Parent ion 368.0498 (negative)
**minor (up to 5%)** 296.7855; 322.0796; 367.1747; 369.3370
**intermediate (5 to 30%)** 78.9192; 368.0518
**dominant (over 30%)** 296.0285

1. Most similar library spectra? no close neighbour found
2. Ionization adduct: [M-H]-
3. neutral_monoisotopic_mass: 369.0576
4. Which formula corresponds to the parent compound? C16H20BrNO4
5. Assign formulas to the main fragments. 296.0285 C13H15BrNO2-, 78.9192 Br-
6. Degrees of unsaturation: 7
7. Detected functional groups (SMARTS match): carboxylic acid; amide; benzene ring; aryl bromide
8. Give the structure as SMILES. Cc1c(Br)cccc1C(=O)N(CCC(=O)O)C1CCOCC1
9. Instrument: Bruker timsTOF Pro 2
10. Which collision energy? 20/40/60 eV combined
11. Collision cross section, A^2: 188.5
